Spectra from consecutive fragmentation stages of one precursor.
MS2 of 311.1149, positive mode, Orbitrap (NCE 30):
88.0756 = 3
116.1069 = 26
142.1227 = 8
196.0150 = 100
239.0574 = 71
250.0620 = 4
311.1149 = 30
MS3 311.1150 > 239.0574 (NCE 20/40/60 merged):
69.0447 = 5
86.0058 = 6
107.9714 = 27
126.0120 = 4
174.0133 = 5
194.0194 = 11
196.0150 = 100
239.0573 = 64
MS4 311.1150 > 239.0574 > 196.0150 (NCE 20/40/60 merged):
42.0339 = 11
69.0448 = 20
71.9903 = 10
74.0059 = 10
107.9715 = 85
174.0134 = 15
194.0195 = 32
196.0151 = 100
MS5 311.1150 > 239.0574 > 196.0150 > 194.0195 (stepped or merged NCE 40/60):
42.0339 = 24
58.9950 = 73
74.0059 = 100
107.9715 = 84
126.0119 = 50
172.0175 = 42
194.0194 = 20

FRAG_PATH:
C11H18F3N4OS+ -(C4H8O)-> C7H10F3N4S+ -(C2H5N)-> C5H5F3N3S+
- Ion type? [M+H]+
- Which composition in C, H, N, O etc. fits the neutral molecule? C11H17F3N4OS
- Propose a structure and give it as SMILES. CC1(C)CN(CCNc2nc(C(F)(F)F)ns2)CCO1
